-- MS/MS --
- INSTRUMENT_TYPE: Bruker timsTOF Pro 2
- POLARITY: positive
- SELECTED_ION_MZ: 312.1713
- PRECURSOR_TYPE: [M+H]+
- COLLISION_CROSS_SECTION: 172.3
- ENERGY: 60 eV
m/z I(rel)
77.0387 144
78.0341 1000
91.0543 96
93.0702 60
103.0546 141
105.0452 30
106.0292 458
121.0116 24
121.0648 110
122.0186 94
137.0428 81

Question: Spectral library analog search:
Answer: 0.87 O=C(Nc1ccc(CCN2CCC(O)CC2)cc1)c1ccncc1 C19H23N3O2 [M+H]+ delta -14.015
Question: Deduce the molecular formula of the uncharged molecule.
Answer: C18H21N3O2
Question: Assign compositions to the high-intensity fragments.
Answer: 106.0292 C6H4NO+; 103.0546 C8H7+; 91.0543 C7H7+; 78.0341 C5H4N+; 77.0387 C6H5+
Question: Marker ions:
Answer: 91.0543 = benzyl/tropylium, 77.0387 = phenyl
Question: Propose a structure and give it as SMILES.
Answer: N(C(=O)C(C)C)C(C)c1ccc(NC(=O)c2ccncc2)cc1
